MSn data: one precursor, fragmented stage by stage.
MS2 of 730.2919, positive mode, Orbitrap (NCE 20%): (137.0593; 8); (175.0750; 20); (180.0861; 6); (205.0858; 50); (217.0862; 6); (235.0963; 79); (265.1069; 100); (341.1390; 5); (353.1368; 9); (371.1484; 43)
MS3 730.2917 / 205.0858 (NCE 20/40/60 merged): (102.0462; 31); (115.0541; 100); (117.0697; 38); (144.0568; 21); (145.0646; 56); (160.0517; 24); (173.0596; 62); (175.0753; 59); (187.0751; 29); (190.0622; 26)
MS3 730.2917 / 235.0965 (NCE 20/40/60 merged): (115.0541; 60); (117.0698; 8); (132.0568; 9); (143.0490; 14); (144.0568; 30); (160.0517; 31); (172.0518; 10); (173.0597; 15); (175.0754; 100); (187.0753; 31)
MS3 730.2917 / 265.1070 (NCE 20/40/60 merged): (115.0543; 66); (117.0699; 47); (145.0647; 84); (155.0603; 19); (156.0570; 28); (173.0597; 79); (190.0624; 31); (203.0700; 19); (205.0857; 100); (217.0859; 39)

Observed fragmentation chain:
C33H48NO17+, minus C21H35NO14 gives C12H13O3+
C33H48NO17+, minus C20H33NO13 gives C13H15O4+
C33H48NO17+, minus C19H31NO12 gives C14H17O5+
1. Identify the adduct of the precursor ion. [M+NH4]+
2. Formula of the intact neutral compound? C33H44O17
3. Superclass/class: Lignan glycosides
4. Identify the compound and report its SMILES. COc1cc(C2OCC3C(c4cc(OC)c(OC5OC(CO)C(O)C(O)C5O)c(OC)c4)OCC23)ccc1OC1OC(CO)C(O)C(O)C1O
5. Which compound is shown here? (+)-Medioresinol Di-O-
